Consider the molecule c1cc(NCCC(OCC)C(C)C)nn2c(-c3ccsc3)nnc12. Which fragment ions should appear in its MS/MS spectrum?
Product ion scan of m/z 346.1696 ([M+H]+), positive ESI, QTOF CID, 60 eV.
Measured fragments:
STRONG (30-100%): 203.039 [C9H7N4S+], 230.050 [C10H8N5S+]
MEDIUM (5-30%): 79.030, 93.046, 96.003, 110.007, 124.010, 125.018, 147.015, 174.026, 190.035, 201.025 [C9H5N4S+], 202.036, 217.043, 218.050 [C9H8N5S+], 244.066 [C11H10N5S+], 274.077 [C12H12N5OS+]
WEAK (0-5%): 80.051 [C5H6N+], 98.007, 147.092
CCS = 187.4
